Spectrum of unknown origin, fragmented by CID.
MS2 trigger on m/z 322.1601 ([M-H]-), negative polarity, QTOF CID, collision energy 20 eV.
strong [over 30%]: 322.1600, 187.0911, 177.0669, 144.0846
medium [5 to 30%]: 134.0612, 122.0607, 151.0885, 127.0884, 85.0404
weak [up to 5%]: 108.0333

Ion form [M-H]-; neutral M computed as 322.1601 + 1.0073 = 323.1674.
Candidates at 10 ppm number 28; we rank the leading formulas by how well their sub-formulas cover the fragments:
C16H25N3O2S +1.9 ppm, 100%
C11H20F3N7O -2.4 ppm, 100%
C9H22FN9OS +6.7 ppm, 100%
C16H22FN3O3 +8.8 ppm, 100%
No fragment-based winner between C16H25N3O2S and C11H20F3N7O; C16H25N3O2S is assigned (+1.9 ppm, RDBE 6).
Consistent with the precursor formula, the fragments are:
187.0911 C8H15N2OS-, loss of C8H9NO
177.0669 C9H9N2O2-, loss of C7H15NS
151.0885 C8H11N2O-, loss of C8H13NOS
144.0846 C7H14NS-, loss of C9H10N2O2
134.0612 C8H8NO-, loss of C8H16N2OS
127.0884 C6H11N2O-, loss of C10H13NOS
122.0607 C7H8NO-, loss of C9H16N2OS
85.0404 C3H5N2O-, loss of C13H19NOS
Product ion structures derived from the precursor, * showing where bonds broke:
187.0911 *NC(=O)N1CCSC(C(C)C)C1
177.0669 *C(=O)NCc1c(C)cc(C)[nH]c1=O
151.0885 *NCc1c(C)cc(C)[nH]c1=O
144.0846 *N1CCSC(C(C)C)C1
Answer: C16H25N3O2S, Cc1cc(C)c(CNC(=O)N2CCSC(C(C)C)C2)c(=O)[nH]1
